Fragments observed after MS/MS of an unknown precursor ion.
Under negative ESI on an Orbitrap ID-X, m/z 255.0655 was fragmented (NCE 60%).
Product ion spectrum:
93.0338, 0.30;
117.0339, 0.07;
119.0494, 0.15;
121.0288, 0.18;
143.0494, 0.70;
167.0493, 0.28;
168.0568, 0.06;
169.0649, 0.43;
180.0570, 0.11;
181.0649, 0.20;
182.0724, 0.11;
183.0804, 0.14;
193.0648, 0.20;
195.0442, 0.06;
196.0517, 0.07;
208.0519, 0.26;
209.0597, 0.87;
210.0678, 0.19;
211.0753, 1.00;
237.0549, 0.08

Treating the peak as [M-H]- leaves a neutral of 255.0655 + 1.0073 = 256.0728 Da.
How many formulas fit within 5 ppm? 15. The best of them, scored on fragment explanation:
C9H13N4O3P +1.0 ppm, 47%
C8H9FN6O3 +3.0 ppm, 48%
C15H12O4 -3.1 ppm, 100%
C6H14FN4O4P -3.5 ppm, 100%
C7H14ClFN4O3 -4.2 ppm, 90%
Parsimony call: C15H12O4 (-3.1 ppm, RDBE 10) beats C6H14FN4O4P, which covers the fragments equally but needs more heteroatom kinds.
Observed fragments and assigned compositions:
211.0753 C14H11O2-, loss of carbon dioxide (CO2)
210.0678 C14H10O2-, loss of CHO2
209.0597 C14H9O2-, loss of formic acid (or H2O + CO) (CH2O2)
208.0519 C14H8O2-, loss of CH3O2
193.0648 C14H9O-, loss of CH2O3
181.0649 C13H9O-, loss of C2H2O3
93.0338 C6H5O-, loss of C9H6O3
Possible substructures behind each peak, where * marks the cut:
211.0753 *c1c(O)cccc1CC(*)c1ccc(O)cc1
210.0678 *c1c(O)cccc1CC(*)c1ccc(O)cc1
209.0597 *c1c(O)cccc1CC(*)c1ccc(O)cc1
93.0338 *c1ccc(O)cc1
Pathway/superclass/class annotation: Shikimates and Phenylpropanoids / Coumarins
The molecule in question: Hydrangenol (C15H12O4), SMILES O=C1OC(c2ccc(O)cc2)Cc2cccc(O)c21.
